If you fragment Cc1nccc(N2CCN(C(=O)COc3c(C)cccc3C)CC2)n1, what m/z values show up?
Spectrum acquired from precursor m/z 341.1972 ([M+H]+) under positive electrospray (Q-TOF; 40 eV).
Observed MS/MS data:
strong (>30%): 122.072 134.072 135.080 136.087 177.114
medium (5-30%): 94.053 110.072 219.124
weak (<5%): 108.068 109.076 148.088 179.094 179.126 205.109
